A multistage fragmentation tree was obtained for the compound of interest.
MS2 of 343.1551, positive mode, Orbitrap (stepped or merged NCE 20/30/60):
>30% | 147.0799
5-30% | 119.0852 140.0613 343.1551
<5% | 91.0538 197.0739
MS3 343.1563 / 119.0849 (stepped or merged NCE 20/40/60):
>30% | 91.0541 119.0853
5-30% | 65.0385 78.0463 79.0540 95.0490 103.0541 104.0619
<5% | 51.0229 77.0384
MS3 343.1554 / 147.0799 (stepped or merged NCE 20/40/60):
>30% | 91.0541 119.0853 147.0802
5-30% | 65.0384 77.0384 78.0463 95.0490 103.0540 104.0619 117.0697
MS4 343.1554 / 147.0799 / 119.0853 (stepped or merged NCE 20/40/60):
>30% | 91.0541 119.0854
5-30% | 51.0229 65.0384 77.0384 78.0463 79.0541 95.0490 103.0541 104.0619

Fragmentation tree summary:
C18H20FN4O2+, minus C9H9FN4O2 gives C9H11+
C18H20FN4O2+, minus C8H9FN4O gives C10H11O+, minus CO gives C9H11+
Give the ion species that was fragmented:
[M+H]+
Provide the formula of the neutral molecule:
C18H19FN4O2
Compound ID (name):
1-(5-Fluoropyrimidin-2-yl)-4-(2,4,6-trimethylbenzoyl)piperazin-2-one
Please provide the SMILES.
Cc1cc(C)c(C(=O)N2CCN(c3ncc(F)cn3)C(=O)C2)c(C)c1
